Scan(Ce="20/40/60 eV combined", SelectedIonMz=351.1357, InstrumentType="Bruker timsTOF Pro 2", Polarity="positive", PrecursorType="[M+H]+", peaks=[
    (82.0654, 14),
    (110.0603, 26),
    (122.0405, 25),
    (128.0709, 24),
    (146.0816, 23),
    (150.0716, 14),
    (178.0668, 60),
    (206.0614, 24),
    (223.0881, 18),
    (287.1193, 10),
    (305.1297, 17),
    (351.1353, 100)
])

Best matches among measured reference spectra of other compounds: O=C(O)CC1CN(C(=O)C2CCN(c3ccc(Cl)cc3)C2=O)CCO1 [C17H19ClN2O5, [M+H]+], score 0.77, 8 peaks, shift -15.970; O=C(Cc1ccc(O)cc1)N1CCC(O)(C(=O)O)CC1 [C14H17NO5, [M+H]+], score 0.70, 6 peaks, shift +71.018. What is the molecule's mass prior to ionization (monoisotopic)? 350.1278. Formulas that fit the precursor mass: C18H23O5P (+0.3 ppm), C10H16F6N6O (-1.6 ppm), C17H19FN2O5 (+1.8 ppm), C12H17F3N6O3 (-8.6 ppm); 85 CHNOPSFCl formulas within 10 ppm. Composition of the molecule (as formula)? C17H19FN2O5. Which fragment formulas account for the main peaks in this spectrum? 206.0614 C11H9FNO2+, 178.0668 C10H9FNO+, 128.0709 C6H10NO2+, 122.0405 C7H5FN+, 110.0603 C6H8NO+. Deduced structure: O=C(C1CCN(c2ccc(F)cc2)C1=O)N1CCC(O)(C(=O)O)CC1. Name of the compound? 1-[1-(4-fluorophenyl)-2-oxopyrrolidine-3-carbonyl]-4-hydroxypiperidine-4-carboxylic acid.
